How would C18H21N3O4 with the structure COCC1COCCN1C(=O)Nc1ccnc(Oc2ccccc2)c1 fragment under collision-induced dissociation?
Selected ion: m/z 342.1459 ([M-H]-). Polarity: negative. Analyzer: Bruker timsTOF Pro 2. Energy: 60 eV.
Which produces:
# DOMINANT (>30%)
96.0455 / 144.0451 / 98.0614 / 135.0196
# INTERMEDIATE (5-30%)
93.0345 / 143.0608 / 142.0665 / 92.0518
CCS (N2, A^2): 189.9
